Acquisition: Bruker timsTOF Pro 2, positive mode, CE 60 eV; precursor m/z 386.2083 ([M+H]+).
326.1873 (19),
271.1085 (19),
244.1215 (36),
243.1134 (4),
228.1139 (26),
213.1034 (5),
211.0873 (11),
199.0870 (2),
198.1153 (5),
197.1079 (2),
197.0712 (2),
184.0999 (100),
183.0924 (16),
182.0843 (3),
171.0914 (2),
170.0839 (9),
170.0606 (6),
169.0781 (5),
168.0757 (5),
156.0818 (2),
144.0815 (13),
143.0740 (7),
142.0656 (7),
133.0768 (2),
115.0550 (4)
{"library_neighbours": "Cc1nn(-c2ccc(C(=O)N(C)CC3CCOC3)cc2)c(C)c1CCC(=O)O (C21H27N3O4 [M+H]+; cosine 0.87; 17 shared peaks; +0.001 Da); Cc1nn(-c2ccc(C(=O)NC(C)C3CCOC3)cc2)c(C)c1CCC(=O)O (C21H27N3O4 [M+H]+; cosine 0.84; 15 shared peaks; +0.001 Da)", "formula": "C21H27N3O4", "neutral_losses": "C2H4O2 (acetic acid) to 326.1873", "groups": "carboxylic acid; amide; benzene ring; pyrazole", "smiles": "Cc1nn(-c2ccc(C(=O)NC(C)C3CCCO3)cc2)c(C)c1CCC(=O)O"}
